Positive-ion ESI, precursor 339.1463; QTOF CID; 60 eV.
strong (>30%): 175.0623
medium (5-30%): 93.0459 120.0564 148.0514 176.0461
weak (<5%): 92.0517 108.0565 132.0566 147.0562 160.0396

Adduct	[M+H]+
Formula	C18H18N4O3
Smiles	CC1COc2ccccc2CN1C(=O)c1cnc2c(cnn2C)c1O
